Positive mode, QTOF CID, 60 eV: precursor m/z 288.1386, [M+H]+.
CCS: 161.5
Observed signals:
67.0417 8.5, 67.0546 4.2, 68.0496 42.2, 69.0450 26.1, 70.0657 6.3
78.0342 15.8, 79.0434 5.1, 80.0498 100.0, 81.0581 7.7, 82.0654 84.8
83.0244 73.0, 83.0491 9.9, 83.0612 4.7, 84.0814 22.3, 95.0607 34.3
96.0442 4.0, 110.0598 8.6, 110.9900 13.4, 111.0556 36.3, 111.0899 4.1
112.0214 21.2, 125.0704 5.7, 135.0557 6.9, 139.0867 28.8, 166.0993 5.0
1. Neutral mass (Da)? 287.1304
2. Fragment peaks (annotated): 139.0867 C7H11N2O+; 111.0556 C5H7N2O+; 95.0607 C5H7N2+; 83.0244 C3H3N2O+; 82.0654 C5H8N+; 80.0498 C5H6N+; 69.0450 C3H5N2+; 68.0496 C4H6N+
3. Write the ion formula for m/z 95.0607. C5H7N2+
4. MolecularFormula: C12H21N3O3S
5. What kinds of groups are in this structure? sulfonamide, piperidine
6. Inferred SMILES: CCCCS(=O)(=O)N1CCCC(c2nc(C)no2)C1
